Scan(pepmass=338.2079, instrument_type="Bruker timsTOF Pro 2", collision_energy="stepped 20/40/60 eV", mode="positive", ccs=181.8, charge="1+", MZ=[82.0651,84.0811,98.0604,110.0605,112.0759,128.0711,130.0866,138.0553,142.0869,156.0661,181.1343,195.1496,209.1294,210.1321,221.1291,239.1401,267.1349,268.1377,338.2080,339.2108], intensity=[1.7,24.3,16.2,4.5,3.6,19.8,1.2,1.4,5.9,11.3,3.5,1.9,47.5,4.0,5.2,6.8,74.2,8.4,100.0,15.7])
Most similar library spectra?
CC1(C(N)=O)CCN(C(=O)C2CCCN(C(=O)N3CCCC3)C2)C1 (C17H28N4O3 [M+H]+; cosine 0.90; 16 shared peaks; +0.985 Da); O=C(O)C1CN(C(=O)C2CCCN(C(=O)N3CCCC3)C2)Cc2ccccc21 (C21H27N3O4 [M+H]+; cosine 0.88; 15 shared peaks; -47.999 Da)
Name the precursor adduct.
[M+H]+
Formula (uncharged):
C17H27N3O4
Characteristic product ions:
84.0811 = tetrahydropyridinium (piperidine type)
rdbe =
6
Structure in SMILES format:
CC1(C(=O)O)CCN(C(=O)C2CCCN(C(=O)N3CCCC3)C2)C1
